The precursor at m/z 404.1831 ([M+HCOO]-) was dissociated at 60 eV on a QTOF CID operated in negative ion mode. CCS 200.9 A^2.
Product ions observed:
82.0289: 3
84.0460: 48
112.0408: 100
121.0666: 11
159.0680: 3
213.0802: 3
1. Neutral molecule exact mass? 359.1845
2. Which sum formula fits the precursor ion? C20H26N3O6-
3. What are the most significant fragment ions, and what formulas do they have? 121.0666 C8H9O-; 112.0408 C5H6NO2-; 84.0460 C4H6NO-
4. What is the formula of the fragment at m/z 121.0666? C8H9O-
5. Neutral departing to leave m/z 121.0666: C12H17N3O5
6. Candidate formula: C19H25N3O4
7. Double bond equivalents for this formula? 9
8. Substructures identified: amide, lactam, benzene ring
9. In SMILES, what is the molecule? CNC(=O)C1CC(=O)N(C2CN(C(=O)COc3ccc(C)cc3C)C2)C1
